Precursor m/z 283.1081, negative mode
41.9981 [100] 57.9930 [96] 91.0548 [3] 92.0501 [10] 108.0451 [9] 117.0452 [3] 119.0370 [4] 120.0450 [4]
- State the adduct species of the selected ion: [M-H]-
- Formula: C16H16N2O3
- Which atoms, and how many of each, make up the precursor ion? C16H15N2O3-
- Is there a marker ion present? 41.9981 = cyanate
- What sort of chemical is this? Benzoic acids and derivatives
- What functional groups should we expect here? amide; benzene ring
- Structure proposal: O=C(NO)c1cccc(C(=O)NCCc2ccccc2)c1
- Instrument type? Orbitrap ID-X
- Energy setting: 60% (normalized)
